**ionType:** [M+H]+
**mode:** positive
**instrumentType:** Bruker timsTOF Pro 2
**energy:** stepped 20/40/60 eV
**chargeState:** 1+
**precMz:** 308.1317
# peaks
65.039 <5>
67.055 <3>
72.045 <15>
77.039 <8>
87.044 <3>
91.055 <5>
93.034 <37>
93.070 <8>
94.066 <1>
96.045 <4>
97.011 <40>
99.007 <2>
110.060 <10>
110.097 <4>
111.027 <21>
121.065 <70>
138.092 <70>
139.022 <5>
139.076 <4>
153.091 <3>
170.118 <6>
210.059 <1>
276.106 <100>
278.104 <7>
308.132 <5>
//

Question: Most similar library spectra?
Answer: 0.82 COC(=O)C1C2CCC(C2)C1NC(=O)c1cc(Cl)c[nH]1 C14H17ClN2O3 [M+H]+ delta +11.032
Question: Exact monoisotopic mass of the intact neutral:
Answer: 307.1242
Question: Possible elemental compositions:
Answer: C16H21NO3S (+0.7 ppm), C10H22N5O2PS (+4.0 ppm), C12H21NO8 (-7.5 ppm), C9H21F3N3O3P (-9.2 ppm), C10H21ClF3N3O2 (-9.8 ppm); 32 CHNOPSFCl formulas within 10 ppm
Question: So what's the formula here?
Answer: C16H21NO3S
Question: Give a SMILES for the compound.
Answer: COC(=O)C1C2CCC(C2)C1NC(=O)CCc1ccsc1
